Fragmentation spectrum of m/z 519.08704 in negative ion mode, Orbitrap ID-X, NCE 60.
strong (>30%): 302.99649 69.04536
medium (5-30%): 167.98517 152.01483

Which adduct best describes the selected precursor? [M-H]-
Formulas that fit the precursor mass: C26H20N2O8S (+0.5 ppm), C20H18F6N6S2 (+0.9 ppm), C21H18ClF5N4O4 (+1.2 ppm), C14H25Cl2F3N4O9 (-1.4 ppm), C18H30ClO11PS (+1.6 ppm); 326 CHNOPSFCl formulas within 5 ppm
Give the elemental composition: C21H18ClF5N4O4
Class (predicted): Anilides
Assigned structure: CCn1c(CO)nn(-c2cc(OC(C)C(F)(F)F)c(C(=O)Nc3c(F)cccc3Cl)cc2F)c1=O
